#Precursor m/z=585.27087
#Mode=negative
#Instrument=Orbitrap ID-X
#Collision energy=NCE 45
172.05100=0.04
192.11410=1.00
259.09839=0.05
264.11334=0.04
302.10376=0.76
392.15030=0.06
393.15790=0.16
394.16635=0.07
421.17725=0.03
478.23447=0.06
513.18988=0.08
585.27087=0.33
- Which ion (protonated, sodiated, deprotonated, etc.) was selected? [M-H]-
- Monoisotopic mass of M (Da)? 586.2805
- Possible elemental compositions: C35H43N2O2PS (-0.2 ppm), C28H45Cl2FN6S (-1.0 ppm), C23H47ClF4N4O2S2 (+2.8 ppm), C34H34N8O2 (-4.0 ppm); 231 CHNOPSFCl formulas within 5 ppm
- From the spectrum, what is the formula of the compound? C34H34N8O2
- Which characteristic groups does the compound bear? amide; tertiary amine; aniline nitrogen; benzene ring; pyridine; pyrimidine
- So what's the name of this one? PDGFRalpha kinase inhibitor 1
- SMILES: Cc1ccc(NC(=O)c2ccc(CN(CCN(C)C)C(=O)c3cccnc3)cc2)cc1Nc1nccc(-c2cccnc2)n1
